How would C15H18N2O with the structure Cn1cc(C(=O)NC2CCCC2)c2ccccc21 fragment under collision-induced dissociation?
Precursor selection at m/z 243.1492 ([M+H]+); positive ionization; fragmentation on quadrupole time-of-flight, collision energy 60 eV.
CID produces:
[77.0387]=35
[89.0385]=10
[90.0468]=16
[91.0546]=53
[103.0545]=34
[117.0578]=100
[128.0502]=7
[130.0656]=32
[132.0814]=13
[158.0606]=16
Collision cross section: 158.2
